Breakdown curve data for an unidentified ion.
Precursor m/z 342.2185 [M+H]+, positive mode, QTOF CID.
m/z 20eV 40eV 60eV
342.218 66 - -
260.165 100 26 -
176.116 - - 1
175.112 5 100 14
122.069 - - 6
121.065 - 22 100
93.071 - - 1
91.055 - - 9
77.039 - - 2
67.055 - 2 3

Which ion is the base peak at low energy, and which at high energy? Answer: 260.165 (C16H22NO2+) and 121.065 (C8H9O+), respectively.
Fragments	260.165 C16H22NO2+, 175.112 C12H15O+, 121.065 C8H9O+
Formula	C20H27N3O2
Smiles	COc1cccc(C2(C(=O)NCCCn3ccnc3C)CCCC2)c1
